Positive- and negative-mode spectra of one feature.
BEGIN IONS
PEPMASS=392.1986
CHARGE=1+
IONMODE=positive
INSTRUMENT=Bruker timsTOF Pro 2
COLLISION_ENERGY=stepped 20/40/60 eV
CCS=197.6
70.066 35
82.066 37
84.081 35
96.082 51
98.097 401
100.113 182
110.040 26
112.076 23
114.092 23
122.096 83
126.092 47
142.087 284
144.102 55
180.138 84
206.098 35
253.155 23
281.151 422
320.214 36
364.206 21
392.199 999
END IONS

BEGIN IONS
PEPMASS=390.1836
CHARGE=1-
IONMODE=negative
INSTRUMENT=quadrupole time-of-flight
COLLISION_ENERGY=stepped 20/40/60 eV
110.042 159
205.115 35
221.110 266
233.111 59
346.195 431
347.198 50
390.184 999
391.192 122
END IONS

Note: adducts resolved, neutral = 391.1913 from 392.1986 as [M+H]+; 391.1909 from 390.1836 as [M-H]-.
Formula: C20H26FN3O4
Fragments: from the [M-H]- precursor, 346.195 C19H25FN3O2-; 233.111 C13H14FN2O-; 221.110 C12H14FN2O-; 205.115 C12H14FN2-; 110.042 C6H5FN-
Smiles: O=C(O)CN1CCCCC(N2CCC(C(=O)Nc3ccc(F)cc3)CC2)C1=O
